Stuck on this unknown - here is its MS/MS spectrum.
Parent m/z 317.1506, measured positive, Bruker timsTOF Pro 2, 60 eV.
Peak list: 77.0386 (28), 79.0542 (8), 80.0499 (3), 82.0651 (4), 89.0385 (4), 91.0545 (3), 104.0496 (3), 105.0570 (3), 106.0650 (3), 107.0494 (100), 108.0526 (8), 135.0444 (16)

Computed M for [M+H]+: 317.1506 - 1.0073 = 316.1433
46 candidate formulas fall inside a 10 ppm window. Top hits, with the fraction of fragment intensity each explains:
C14H21FN2O5 -0.4 ppm, 100%
C10H20N8O2S +1.0 ppm, 100%
C17H20N2O4 +3.2 ppm, 100%
C12H21ClN6O2 +5.9 ppm, 100%
C11H21N6O3P +6.5 ppm, 100%
Parsimony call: C17H20N2O4 (+3.2 ppm, RDBE 9) beats C14H21FN2O5, which covers the fragments equally but needs more heteroatom kinds.
Given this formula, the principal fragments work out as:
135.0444 C8H7O2+, loss of C9H14N2O2
107.0494 C7H7O+, loss of C10H14N2O3
105.0570 C7H7N+, loss of C10H14NO4
89.0385 C7H5+, loss of C10H16N2O4
82.0651 C5H8N+, loss of C12H13NO4
79.0542 C6H7+, loss of C11H14N2O4
77.0386 C6H5+, loss of C11H16N2O4; phenyl
Pretty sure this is OC(=O)c1ccc(CNC(=O)Cc2c(CC)noc2CC)cc1 - formula checks out as C17H20N2O4.
